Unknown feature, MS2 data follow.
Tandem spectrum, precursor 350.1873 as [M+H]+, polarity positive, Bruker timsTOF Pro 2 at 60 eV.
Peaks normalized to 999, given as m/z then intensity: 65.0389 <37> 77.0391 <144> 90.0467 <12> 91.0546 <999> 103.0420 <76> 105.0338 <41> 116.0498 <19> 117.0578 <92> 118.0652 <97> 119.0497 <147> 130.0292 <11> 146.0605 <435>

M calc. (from [M+H]+): 350.1873 - 1.0073 = 349.1800 Da
Elemental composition C21H23N3O2 (+2.9 ppm, RDBE 12), picked from 38 formulas within 10 ppm.
Annotated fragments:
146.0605 C9H8NO+, loss of C12H16N2O
119.0497 C8H7O+, loss of C13H17N3O
118.0652 C8H8N+, loss of C13H16N2O2
117.0578 C8H7N+, loss of C13H17N2O2
105.0338 C7H5O+, loss of C14H19N3O
103.0420 C7H5N+, loss of C14H19N2O2
91.0546 C7H7+, loss of C14H17N3O2; benzyl/tropylium
77.0391 C6H5+, loss of C15H19N3O2; phenyl
65.0389 C5H5+, loss of C16H19N3O2
These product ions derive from COc1ccc(CNC2CCN(C(=O)Cc3ccccc3)C2)cc1C#N, molecular formula C21H23N3O2.
